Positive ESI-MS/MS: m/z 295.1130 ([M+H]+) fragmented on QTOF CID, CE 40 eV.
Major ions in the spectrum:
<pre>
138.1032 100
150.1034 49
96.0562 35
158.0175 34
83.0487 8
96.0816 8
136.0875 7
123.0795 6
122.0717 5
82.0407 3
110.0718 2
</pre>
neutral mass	294.1048
precursor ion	C14H17ClFN4+
fragments	158.0175 C7H6ClFN+; 150.1034 C8H12N3+; 138.1032 C7H12N3+; 136.0875 C7H10N3+; 123.0795 C6H9N3+; 122.0717 C6H8N3+; 96.0562 C4H6N3+; 83.0487 C3H5N3+
formula	C14H16ClFN4
rdbe	8
groups	aniline nitrogen, benzene ring, aryl fluoride, aryl chloride
smiles	Fc1ccc(NCc2nnc3n2CCCCC3)cc1Cl
